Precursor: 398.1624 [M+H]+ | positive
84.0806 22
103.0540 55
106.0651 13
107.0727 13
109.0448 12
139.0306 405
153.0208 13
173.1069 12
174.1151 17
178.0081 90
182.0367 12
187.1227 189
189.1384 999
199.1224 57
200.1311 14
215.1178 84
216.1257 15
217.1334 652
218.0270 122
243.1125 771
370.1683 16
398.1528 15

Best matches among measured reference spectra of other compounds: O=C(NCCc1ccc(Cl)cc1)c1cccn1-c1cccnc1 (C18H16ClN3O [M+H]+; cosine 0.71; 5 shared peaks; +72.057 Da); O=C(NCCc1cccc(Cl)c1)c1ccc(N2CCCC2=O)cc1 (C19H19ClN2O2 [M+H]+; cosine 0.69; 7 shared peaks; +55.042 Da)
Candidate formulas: C14H27F4NO5S (+1.3 ppm), C22H24ClN3O2 (-1.5 ppm), C19H24FNO7 (+3.6 ppm); 53 CHNOPSFCl formulas within 5 ppm
Which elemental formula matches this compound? C22H24ClN3O2
Write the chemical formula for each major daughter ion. 243.1125 C14H15N2O2+; 217.1334 C13H17N2O+; 189.1384 C12H17N2+; 187.1227 C12H15N2+; 139.0306 C8H8Cl+
Anyone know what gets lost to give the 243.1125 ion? C8H10ClN
Class-specific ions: 84.0806 = tetrahydropyridinium (piperidine type)
Compute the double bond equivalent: 12
Best-matching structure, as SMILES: CN1C(=O)C2CCCCN2c2ccc(C(=O)NCCc3ccc(Cl)cc3)cc21
Record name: N-[2-(4-CHLOROPHENYL)ETHYL]-5-METHYL-6-OXO-5H,6H,6AH,7H,8H,9H,10H-PYRIDO[1,2-A]QUINOXALINE-3-CARBOXAMIDE
Instrument: Orbitrap ID-X
Which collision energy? NCE 45
